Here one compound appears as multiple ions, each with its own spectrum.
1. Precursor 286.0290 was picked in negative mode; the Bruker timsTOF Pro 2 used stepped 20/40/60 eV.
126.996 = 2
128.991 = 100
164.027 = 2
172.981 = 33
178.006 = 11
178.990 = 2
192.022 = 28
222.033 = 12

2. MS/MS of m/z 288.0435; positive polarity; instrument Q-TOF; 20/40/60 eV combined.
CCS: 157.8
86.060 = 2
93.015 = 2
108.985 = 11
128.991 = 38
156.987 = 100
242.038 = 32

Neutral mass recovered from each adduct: 287.0363 from 286.0290 as [M-H]-, 287.0362 from 288.0435 as [M+H]+.
{"formula": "C12H11ClFNO4", "fragments": "from the [M-H]- precursor, 222.033 C11H9ClNO2-; 192.022 C10H7ClNO-; 178.006 C9H5ClNO-; 128.991 C6H3ClF-", "smiles": "O=C(O)C1COCCN1C(=O)c1cc(Cl)ccc1F"}
